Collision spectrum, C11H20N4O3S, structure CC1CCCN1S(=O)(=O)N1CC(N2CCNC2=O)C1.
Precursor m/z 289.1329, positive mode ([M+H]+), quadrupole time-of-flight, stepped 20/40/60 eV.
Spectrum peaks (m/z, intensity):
84.0816:2[C5H10N+] 97.0766:3[C5H9N2+] 99.0562:11[C4H7N2O+] 112.0640:6[C5H8N2O+] 113.0717:5[C5H9N2O+] 124.0874:2[C6H10N3+] 125.0720:8[C6H9N2O+] 203.0857:2[C8H15N2O2S+] 204.0450:100[C6H10N3O3S+] 209.1773:11 221.0711:7[C6H13N4O3S+] 233.0709:2[C7H13N4O3S+] 289.1340:32[C11H21N4O3S+]
CCS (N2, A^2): 158.4
